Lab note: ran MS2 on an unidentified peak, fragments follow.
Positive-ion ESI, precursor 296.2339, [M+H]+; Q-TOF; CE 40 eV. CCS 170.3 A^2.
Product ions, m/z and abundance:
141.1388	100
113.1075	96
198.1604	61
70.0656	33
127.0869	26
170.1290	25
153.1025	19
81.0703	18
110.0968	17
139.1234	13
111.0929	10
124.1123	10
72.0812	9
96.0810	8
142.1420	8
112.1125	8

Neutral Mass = 295.2260
Precursor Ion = C16H30N3O2+
Fragments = 198.1604 C10H20N3O+, 170.1290 C8H16N3O+, 153.1025 C8H13N2O+, 141.1388 C8H17N2+, 127.0869 C6H11N2O+, 113.1075 C6H13N2+, 81.0703 C6H9+, 70.0656 C4H8N+
Diagnostic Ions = 70.0656 = pyrrolinium (proline/pyrrolidine immonium)
Formula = C16H29N3O2
Rdbe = 4
Groups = amide; tertiary amine; pyrrolidine
Smiles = C(CC(C)C)C(=O)NCC(=O)N1CCC(N2CCCC2)C1
